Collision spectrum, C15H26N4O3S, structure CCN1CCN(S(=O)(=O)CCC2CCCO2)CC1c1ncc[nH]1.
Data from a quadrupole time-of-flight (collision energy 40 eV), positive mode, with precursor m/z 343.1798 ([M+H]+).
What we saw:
strong (>30%): 111.092 [C6H11N2+] 112.100 [C6H12N2+]
medium (5-30%): 83.062 [C4H7N2+] 96.069 [C5H8N2+] 97.075 [C5H9N2+] 182.142 211.181
weak (<5%): 69.046 [C3H5N2+] 175.033 203.028
